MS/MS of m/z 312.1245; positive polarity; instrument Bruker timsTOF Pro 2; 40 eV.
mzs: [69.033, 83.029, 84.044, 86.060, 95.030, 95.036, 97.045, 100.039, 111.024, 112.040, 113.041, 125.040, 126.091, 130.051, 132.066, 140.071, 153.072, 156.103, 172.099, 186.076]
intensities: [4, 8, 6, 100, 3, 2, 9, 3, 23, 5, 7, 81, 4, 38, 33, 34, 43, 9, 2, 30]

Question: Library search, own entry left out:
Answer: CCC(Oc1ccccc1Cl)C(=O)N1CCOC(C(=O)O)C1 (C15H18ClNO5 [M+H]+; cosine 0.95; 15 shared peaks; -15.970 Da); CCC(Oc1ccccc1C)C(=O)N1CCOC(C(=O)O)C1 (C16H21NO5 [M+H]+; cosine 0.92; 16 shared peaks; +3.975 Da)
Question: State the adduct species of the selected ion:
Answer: [M+H]+
Question: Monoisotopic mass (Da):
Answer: 311.1169
Question: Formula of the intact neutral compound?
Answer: C15H18FNO5
Question: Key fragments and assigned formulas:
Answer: 153.072 C9H10FO+, 140.071 C7H10NO2+, 130.051 C5H8NO3+, 125.040 C7H6FO+, 86.060 C4H8NO+
Question: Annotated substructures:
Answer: carboxylic acid, amide, benzene ring, morpholine, aryl fluoride
Question: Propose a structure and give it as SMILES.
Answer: CCC(Oc1ccccc1F)C(=O)N1CCOC(C(=O)O)C1
